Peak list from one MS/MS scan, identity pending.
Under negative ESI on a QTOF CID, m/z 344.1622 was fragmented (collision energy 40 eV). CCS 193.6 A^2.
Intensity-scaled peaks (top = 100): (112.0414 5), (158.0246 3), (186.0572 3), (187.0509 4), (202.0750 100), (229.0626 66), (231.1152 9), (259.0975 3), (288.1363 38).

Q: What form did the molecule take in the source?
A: [M-H]-
Q: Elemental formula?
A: C18H23N3O4
Q: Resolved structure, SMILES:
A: CCC(=O)NCC(=O)Nc1ccc(C2(CC)CCC(=O)NC2=O)cc1
